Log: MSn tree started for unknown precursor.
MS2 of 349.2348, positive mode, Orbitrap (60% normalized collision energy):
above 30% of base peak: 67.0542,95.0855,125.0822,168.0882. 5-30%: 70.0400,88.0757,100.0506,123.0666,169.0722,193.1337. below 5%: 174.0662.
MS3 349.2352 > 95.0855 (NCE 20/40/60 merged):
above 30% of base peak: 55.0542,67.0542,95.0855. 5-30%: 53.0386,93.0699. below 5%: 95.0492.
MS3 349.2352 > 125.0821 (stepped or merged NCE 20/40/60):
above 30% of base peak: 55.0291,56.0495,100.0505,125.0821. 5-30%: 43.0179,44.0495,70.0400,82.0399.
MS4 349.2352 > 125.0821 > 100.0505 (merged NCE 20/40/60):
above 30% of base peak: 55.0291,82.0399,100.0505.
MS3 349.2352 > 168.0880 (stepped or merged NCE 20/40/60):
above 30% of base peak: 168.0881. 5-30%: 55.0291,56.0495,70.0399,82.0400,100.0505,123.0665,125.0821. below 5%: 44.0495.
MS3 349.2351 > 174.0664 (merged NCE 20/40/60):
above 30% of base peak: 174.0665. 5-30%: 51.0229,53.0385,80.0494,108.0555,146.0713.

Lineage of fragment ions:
C17H29N6O2+ -(C10H18N6O2)-> C7H11+
C17H29N6O2+ -(C12H20N2O2)-> C5H9N4+
C17H29N6O2+ -(C11H19NO)-> C6H10N5O+
Question: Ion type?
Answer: [M+H]+
Question: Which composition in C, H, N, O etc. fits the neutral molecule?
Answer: C17H28N6O2
Question: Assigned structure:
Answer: c1nnc2n1CCN(C(=O)NCC1(N3CCOCC3)CCCCC1)C2
